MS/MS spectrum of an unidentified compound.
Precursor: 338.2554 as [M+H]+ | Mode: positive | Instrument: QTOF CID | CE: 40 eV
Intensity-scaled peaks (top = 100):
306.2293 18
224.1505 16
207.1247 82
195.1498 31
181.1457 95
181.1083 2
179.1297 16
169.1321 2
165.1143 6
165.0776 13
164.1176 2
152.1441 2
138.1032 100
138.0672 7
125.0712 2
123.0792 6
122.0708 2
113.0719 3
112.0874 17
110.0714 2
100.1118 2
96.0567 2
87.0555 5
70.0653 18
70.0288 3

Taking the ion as [M+H]+, the neutral mass is 338.2554 - 1.0073 = 337.2481 Da.
Exam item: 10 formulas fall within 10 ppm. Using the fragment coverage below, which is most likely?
C17H31N5O2 +1.0 ppm, 100%
C14H32FN5O3 -2.4 ppm, 80%
C15H36N3O3P -3.9 ppm, 62%
C16H36ClN3O2 -4.4 ppm, 36%
C15H30F3N5 +8.3 ppm, 36%
Taking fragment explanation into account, C17H31N5O2 ranks highest (+1.0 ppm; RDBE 5).
Fragment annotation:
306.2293 C16H28N5O+, loss of methanol (CH4O)
207.1247 C10H15N4O+, loss of C7H17NO
195.1498 C11H19N2O+, loss of C6H13N3O
181.1457 C9H17N4+, loss of C8H15NO2
138.1032 C7H12N3+, loss of C10H20N2O2
Fragment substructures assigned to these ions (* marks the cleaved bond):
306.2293 *C(CC)(CC)CNC(=O)N1CCn2c(C(C)C)nnc2C1C
207.1247 *C(=O)N1CCn2c(C(C)C)nnc2C1C
181.1457 *N1CCn2c(C(C)C)nnc2C1C
Candidate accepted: CCC(CC)(CNC(=O)N1CCn2c(C(C)C)nnc2C1C)OC, C17H31N5O2.
